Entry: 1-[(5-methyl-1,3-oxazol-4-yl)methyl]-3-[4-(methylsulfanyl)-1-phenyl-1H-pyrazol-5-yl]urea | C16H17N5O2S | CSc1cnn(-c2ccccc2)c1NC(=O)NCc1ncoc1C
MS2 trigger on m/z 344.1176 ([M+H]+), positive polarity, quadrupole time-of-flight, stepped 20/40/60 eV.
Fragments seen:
HIGH (above 30% of base peak):
96.045 [C5H6NO+], 185.059, 232.055 [C11H10N3OS+]
MID (5-30%):
86.006, 113.071 [C5H9N2O+], 129.045, 131.061, 132.068, 142.053 [C9H6N2+], 143.060 [C9H7N2+], 156.057 [C9H6N3+], 157.040, 157.064, 158.047, 158.071 [C9H8N3+], 159.080, 162.027, 206.075 [C10H12N3S+], 217.031, 234.052
Collision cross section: 177.2
